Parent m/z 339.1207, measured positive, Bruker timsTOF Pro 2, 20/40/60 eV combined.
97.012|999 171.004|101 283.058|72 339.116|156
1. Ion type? [M+H]+
2. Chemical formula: C16H22N2O2S2
3. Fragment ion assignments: 283.058 C12H15N2O2S2+, 97.012 C5H5S+
4. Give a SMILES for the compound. CC(C)(C)NS(=O)(=O)c1ccccc1CNCc1cccs1
